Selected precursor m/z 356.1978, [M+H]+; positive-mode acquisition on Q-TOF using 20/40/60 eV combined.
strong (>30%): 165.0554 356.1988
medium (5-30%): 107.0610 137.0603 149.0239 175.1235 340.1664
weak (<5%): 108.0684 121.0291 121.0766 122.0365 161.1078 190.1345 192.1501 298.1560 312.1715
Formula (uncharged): C20H25N3O3
For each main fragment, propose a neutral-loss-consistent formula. 340.1664 C19H22N3O3+, 312.1715 C18H22N3O2+, 192.1501 C11H18N3+, 175.1235 C11H15N2+, 165.0554 C9H9O3+, 149.0239 C8H5O3+, 137.0603 C8H9O2+, 107.0610 C6H7N2+
What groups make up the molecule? amide; methoxy; benzene ring; pyridine; piperidine
Translate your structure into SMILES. C(=O)(NCC1CCN(c2ccncc2)CC1)c1ccc(OC)c(OC)c1
